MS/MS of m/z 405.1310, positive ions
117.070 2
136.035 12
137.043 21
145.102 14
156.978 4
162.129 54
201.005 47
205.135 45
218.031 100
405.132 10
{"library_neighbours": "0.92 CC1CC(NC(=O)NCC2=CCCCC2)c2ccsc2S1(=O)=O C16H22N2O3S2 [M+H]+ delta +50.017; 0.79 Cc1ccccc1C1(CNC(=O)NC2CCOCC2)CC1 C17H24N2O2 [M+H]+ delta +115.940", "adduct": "[M+H]+", "candidate_formulas": "C14H21ClF4N4O3 (-0.3 ppm), C20H24N2O3S2 (+2.2 ppm), C10H14F6N10O (-4.7 ppm), C18H26Cl2N2O4 (-8.0 ppm), C17H26Cl2N4OS (+8.1 ppm); 185 CHNOPSFCl formulas within 10 ppm", "formula": "C20H24N2O3S2", "groups": "sulfone; urea; benzene ring; thiophene", "smiles": "Cc1ccccc1C1(CNC(=O)NC2CC(C)S(=O)(=O)c3sccc32)CC1", "instrument": "Bruker timsTOF Pro 2", "collision_energy": "20 eV", "ccs": "188.1"}
